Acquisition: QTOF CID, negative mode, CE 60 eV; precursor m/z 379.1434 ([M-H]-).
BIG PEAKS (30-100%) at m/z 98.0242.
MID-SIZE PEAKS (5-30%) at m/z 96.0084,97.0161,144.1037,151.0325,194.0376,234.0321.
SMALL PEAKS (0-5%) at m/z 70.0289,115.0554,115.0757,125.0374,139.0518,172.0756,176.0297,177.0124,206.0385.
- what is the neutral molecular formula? C19H25ClN2O4
- What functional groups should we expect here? carboxylic acid, amide, lactam, benzene ring, aryl chloride
- Can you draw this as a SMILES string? CCC(CC)(CNC(=O)C1CC(=O)N(C)C1c1cccc(Cl)c1)C(=O)O
